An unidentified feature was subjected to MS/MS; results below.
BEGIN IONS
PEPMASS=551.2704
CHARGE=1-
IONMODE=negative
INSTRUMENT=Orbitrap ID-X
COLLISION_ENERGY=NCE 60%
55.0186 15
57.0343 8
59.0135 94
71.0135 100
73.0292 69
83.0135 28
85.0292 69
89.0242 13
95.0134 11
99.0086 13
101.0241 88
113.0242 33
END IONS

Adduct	[M+HCOO]-
Neutral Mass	506.2727
Precursor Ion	C25H43O13-
Fragments	101.0241 C4H5O3-, 71.0135 C3H3O2-, 59.0135 C2H3O2-
Diagnostic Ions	113.0242 = hexuronic-acid or hexose ring fragment; 59.0135 = acetate or sugar cross-ring ion
Formula	C24H42O11
Rdbe	4
Class	Lipids and lipid-like molecules > Prenol lipids > Terpene glycosides
Groups	alcohol; glycoside
Smiles	CC(O)C=CC1C(C)CC(OC2OC(COC3OCC(O)(CO)C3O)C(O)C(O)C2O)CC1(C)C
